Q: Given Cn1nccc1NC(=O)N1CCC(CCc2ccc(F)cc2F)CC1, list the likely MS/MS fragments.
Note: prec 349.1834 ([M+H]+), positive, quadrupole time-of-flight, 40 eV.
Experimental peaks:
intense [> 30 %]: 124.0510
moderate [5–30 %]: 127.0359, 226.1407
faint [≤ 5 %]: 96.0558
Collision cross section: 192.8
